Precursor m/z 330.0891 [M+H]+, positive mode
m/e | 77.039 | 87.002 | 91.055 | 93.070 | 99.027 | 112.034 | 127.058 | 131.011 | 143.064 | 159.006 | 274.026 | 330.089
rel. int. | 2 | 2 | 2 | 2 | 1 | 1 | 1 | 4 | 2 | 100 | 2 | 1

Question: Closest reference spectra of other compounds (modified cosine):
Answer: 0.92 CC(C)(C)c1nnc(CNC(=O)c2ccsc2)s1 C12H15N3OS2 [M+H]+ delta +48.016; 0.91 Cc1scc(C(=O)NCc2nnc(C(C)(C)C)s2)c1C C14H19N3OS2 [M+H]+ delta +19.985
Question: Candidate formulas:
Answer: C17H16NO4P (+0.4 ppm), C9H18ClFN5O3P (-0.5 ppm), C14H14F3N3OS (+2.6 ppm), C14H17FNO5P (-3.1 ppm), C19H11N3O3 (+5.4 ppm); 73 CHNOPSFCl formulas within 10 ppm
Question: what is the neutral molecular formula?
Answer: C14H14F3N3OS
Question: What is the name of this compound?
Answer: N-[(5-tert-butyl-1,3,4-thiadiazol-2-yl)methyl]-2,3,4-trifluorobenzamide
Question: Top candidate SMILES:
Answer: CC(C)(C)c1nnc(CNC(=O)c2ccc(F)c(F)c2F)s1
Question: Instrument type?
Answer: Bruker timsTOF Pro 2
Question: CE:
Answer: 40 eV
Question: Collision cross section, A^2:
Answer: 174.4
